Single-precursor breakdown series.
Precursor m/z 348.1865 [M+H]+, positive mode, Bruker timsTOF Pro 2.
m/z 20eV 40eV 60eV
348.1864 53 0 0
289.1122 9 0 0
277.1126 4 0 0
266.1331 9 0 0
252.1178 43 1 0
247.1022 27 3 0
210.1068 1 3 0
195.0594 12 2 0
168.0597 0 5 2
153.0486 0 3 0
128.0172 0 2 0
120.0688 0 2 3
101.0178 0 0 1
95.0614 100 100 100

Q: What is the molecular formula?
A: C17H25N5OS
Q: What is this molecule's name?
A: N-cyclopropyl-N-[4-({[(1-methyl-1H-pyrazol-4-yl)methyl](propan-2-yl)amino}methyl)-1,3-thiazol-2-yl]acetamide
Q: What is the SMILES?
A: s1cc(CN(Cc2cnn(C)c2)C(C)C)nc1N(C(C)=O)C1CC1
